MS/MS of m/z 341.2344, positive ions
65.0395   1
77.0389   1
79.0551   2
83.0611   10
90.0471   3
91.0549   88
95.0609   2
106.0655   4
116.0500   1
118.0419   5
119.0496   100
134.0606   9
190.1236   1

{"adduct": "[M+H]+", "formula": "C20H28N4O", "fragments": "134.0606 C8H8NO+; 119.0496 C8H7O+; 106.0655 C7H8N+; 91.0549 C7H7+; 83.0611 C4H7N2+", "groups": "amide, tertiary amine, benzene ring, pyrrolidine, pyrazole", "name": "3-{[2-(1-methyl-1H-pyrazol-5-yl)pyrrolidin-1-yl]methyl}-N-(2-methylpropyl)benzamide", "smiles": "CC(C)CNC(=O)c1cccc(CN2CCCC2c2ccnn2C)c1", "instrument": "Bruker timsTOF Pro 2", "collision_energy": "60 eV", "ccs": "181.9"}
